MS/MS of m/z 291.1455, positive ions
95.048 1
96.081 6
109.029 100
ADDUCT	[M+H]+
CANDIDATE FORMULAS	C14H18N4O3 (+1.1 ppm), C9H21F3N4OS (-2.0 ppm), C10H22F3N2O2P (+3.9 ppm), C8H20F2N4O5 (-6.7 ppm), C12H17F3N4O (+9.6 ppm); 18 CHNOPSFCl formulas within 10 ppm
FORMULA	C14H18N4O3
NAME	1-(2-methylfuran-3-carbonyl)-3-[(1H-1,2,3-triazol-1-yl)methyl]piperidin-3-ol
SMILES	Cc1occc1C(=O)N1CCCC(O)(Cn2ccnn2)C1
INSTRUMENT	Bruker timsTOF Pro 2
COLLISION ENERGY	40 eV
CCS	162.4
